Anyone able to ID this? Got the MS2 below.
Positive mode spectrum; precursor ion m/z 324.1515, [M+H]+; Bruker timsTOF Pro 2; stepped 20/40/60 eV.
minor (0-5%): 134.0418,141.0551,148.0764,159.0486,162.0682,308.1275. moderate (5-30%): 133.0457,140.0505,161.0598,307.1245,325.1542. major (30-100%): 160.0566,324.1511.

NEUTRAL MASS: 323.1434
PRECURSOR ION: C19H19FN3O+
FRAGMENTS: 307.1245 C19H16FN2O+; 160.0566 C10H7FN+; 159.0486 C10H6FN+
NEUTRAL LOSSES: H3N (ammonia) to 307.1245
FORMULA: C19H18FN3O
RDBE: 12
GROUPS: amide; secondary amine; benzene ring; pyridine; aryl fluoride
SMILES: C(N)(=O)c1cccc(CCNCc2cc(F)cc3cccnc23)c1
NAME: 3-(2-{[(6-fluoroquinolin-8-yl)methyl]amino}ethyl)benzamide
